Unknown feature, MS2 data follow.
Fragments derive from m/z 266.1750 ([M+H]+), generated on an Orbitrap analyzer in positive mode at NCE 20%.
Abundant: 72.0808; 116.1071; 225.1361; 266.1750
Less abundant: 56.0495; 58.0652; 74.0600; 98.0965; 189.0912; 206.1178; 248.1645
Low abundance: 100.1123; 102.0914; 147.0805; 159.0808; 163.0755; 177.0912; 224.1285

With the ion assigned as [M+H]+, the free molecule has mass 266.1750 - 1.0073 = 265.1677.
6 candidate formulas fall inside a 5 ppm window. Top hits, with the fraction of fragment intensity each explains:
C15H23NO3 -0.3 ppm, 97%
C8H23N7OS -2.9 ppm, 72%
C10H24ClN5O +3.0 ppm, 74%
C9H24N5O2P +3.6 ppm, 78%
C12H24FNO4 -4.6 ppm, 71%
Checked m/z 224.1285 again - fits C12H18NO3+ under C15H23NO3, nothing fits under C9H24N5O2P.
The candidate C15H23NO3 wins on explained fragment intensity; error -0.3 ppm, RDBE 5.
How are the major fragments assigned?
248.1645 C15H22NO2+, loss of water (H2O)
225.1361 C12H19NO3+, loss of C3H5
189.0912 C12H13O2+, loss of C3H11NO
116.1071 C6H14NO+, loss of C9H10O2
98.0965 C6H12N+, loss of C9H12O3
74.0600 C3H8NO+, loss of C12H16O2
72.0808 C4H10N+, loss of C11H14O3
Pieces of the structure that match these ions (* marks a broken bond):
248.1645 *C(CNC(C)C)COc1ccccc1OCC=C
225.1361 *Oc1ccccc1OCC(O)CNC(C)C
189.0912 *CC(*)COc1ccccc1OCC=C
116.1071 *CC(O)CNC(C)C
What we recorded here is oxprenolol, with formula C15H23NO3 and SMILES O(CC(O)CNC(C)C)c1ccccc1OCC=C.
Structural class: Phenol ethers
